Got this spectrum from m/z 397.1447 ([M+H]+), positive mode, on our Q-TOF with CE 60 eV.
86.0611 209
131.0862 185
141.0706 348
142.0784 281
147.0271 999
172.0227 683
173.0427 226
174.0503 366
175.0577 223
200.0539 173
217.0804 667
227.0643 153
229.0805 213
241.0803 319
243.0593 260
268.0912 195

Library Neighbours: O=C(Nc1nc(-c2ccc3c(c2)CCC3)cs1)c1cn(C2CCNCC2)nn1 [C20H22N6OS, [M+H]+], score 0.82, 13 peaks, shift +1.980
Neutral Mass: 396.1368
Formula: C19H20N6O2S
Precursor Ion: C19H21N6O2S+
Fragments: 243.0593 C13H11N2OS+, 217.0804 C12H13N2S+, 172.0227 C10H6NS+
Rdbe: 13
Smiles: C(=O)(Nc1nc(-c2ccc3c(c2)CCC3)cs1)c1cn(CC(=O)N(C)C)nn1
